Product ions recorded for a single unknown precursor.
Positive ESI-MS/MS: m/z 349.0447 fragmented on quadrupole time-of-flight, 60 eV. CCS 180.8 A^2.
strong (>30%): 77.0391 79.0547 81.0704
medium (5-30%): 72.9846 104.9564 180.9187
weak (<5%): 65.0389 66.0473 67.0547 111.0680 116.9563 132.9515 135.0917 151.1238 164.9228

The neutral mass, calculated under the [M+H]+ assumption, is 349.0447 - 1.0073 = 348.0374 Da.
Mass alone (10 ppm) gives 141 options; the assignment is C13H17ClN2O3S2, error +1.5 ppm, RDBE 6.
MS2 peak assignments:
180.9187 C4H2ClO2S2+, loss of C9H16N2O
116.9563 C4H2ClS+, loss of C9H16N2O3S
81.0704 C6H9+, loss of C7H9ClN2O3S2
79.0547 C6H7+, loss of C7H11ClN2O3S2
77.0391 C6H5+, loss of C7H13ClN2O3S2
Fragment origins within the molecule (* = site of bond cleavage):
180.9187 *S(=O)(=O)c1ccc(Cl)s1
116.9563 *c1ccc(Cl)s1
81.0704 *C1CC1C1CC1
79.0547 *C1CC1C1CC1
Best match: O=C(NCCNS(=O)(=O)c1ccc(Cl)s1)C1CC1C1CC1 [C13H17ClN2O3S2]
